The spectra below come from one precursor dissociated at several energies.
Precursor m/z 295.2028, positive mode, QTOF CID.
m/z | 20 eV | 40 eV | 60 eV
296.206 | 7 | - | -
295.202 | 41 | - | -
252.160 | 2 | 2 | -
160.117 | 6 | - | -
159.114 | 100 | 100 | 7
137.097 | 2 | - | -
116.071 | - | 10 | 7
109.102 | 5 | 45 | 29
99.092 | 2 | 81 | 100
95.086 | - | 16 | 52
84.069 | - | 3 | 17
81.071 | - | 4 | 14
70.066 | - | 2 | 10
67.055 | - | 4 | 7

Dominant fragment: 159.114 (C7H15N2O2+) at low energy, 99.092 (C5H11N2+) at high energy.
- which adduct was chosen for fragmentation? [M+H]+
- Formula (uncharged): C16H26N2O3
- Common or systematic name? methyl 2-[4-(2-{bicyclo[2.2.1]heptan-2-yl}acetyl)piperazin-1-yl]acetate
- Structure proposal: N1(C(=O)CC2CC3CCC2C3)CCN(CC(=O)OC)CC1
